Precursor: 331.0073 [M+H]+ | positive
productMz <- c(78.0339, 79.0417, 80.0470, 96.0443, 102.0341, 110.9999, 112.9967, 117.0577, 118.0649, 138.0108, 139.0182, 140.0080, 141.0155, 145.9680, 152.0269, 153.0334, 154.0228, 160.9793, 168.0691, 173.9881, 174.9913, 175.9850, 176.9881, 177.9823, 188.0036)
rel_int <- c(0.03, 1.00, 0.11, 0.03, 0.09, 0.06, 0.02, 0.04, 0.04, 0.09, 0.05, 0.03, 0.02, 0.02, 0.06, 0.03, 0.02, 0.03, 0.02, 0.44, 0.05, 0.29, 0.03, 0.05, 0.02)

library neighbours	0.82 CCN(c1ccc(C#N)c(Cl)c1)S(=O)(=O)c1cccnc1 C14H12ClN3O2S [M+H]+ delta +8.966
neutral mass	329.9997
candidate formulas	C13H12Cl2N2O2S (+1.1 ppm), C19H6O4S (+4.1 ppm), C14H4F2N4O2S (-6.9 ppm), C12H8F6S2 (+8.7 ppm); 114 CHNOPSFCl formulas within 10 ppm
formula	C13H12Cl2N2O2S
rdbe	8
smiles	CCN(c1cccc(Cl)c1Cl)S(=O)(=O)c1cccnc1
instrument	Bruker timsTOF Pro 2
collision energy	60 eV
ccs	168.0
